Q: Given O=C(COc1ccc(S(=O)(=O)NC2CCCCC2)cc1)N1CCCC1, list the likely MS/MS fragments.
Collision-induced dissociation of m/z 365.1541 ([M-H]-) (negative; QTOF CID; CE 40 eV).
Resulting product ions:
63.962 10 O2S-
108.021 18
119.050 100 C8H7O-
146.061 15 C9H8NO-
155.989 23
160.042 18 C6H10NO2S-
162.104 13
189.115 34
Ion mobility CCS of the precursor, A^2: 193.6
